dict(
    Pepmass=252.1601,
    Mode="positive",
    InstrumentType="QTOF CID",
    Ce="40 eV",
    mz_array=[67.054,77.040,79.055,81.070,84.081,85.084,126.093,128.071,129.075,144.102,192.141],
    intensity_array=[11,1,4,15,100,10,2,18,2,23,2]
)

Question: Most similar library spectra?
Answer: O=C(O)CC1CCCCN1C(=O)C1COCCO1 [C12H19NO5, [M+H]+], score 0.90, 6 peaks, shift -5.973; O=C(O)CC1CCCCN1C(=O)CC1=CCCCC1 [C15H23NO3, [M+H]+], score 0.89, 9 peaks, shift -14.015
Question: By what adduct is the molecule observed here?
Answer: [M+H]+
Question: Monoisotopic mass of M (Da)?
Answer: 251.1521
Question: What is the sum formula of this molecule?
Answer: C14H21NO3
Question: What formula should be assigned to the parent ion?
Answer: C14H22NO3+
Question: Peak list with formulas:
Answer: 144.102 C7H14NO2+; 128.071 C6H10NO2+; 84.081 C5H10N+
Question: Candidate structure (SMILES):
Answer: O=C(O)CC1CCCCN1C(=O)CC1C=CCC1
